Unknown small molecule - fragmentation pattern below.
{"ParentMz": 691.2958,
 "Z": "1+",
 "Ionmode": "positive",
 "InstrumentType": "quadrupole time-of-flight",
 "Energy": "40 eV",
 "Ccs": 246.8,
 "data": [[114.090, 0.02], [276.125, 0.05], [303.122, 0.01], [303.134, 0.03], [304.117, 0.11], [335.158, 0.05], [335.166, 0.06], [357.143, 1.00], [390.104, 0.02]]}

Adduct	[2M+Na]+
Formula	C17H22N2O5
Rdbe	8
Groups	amide, methoxy, benzene ring, pyrrolidine
Smiles	CNC(=O)C1(COC)CCCN1C(=O)Cc1ccc2c(c1)OCO2
